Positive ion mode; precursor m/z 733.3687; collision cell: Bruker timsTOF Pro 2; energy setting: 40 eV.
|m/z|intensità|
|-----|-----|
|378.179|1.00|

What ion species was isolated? [2M+Na]+
Calculate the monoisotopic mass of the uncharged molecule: 355.1896
What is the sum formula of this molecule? C20H25N3O3
